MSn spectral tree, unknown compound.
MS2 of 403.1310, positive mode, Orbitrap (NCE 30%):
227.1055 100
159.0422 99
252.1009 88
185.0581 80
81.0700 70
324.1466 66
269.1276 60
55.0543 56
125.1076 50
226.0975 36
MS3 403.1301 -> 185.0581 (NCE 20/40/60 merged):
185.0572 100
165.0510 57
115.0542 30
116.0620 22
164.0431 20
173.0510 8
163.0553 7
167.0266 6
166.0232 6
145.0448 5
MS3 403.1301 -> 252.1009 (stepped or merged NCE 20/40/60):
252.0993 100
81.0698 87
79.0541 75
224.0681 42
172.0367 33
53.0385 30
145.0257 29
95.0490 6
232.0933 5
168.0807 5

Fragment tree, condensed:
C18H22F3N2O3S+ -(C8H14N2O3S)-> C10H8F3+
Adduct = [M+H]+
Formula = C18H21F3N2O3S
Smiles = CC(c1nc(C2(c3cccc(C(F)(F)F)c3)CCCCC2)no1)S(C)(=O)=O
